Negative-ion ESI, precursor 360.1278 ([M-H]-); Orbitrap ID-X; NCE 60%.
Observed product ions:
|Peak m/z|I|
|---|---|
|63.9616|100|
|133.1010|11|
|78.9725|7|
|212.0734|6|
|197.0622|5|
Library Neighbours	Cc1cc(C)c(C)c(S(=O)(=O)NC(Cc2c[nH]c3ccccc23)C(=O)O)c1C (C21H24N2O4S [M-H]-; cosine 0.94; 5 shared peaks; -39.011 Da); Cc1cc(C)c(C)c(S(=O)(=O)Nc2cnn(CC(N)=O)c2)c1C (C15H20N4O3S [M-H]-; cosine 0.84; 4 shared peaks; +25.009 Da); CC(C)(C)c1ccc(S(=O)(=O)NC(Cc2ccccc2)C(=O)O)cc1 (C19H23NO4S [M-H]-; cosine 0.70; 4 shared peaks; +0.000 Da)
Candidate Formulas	C19H23NO4S (+0.8 ppm), C17H25F2NOS2 (+1.4 ppm), C16H24FNO5S (-2.3 ppm); 39 CHNOPSFCl formulas within 5 ppm
Formula	C19H23NO4S
Groups	carboxylic acid; sulfonamide; benzene ring
Smiles	Cc1cc(C)c(C)c(S(=O)(=O)NC(Cc2ccccc2)C(=O)O)c1C
